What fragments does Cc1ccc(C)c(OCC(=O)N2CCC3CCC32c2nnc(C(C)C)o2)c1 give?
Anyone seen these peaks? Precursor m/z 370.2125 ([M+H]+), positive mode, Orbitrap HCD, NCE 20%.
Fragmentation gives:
220.1445, Intensität 1.00 / 370.2123, Intensität 0.87 / 248.1394, Intensität 0.69 / 191.1178, Intensität 0.35 / 220.1077, Intensität 0.31 / 150.1022, Intensität 0.17 / 247.1445, Intensität 0.14 / 179.1183, Intensität 0.10 / 208.1446, Intensität 0.07
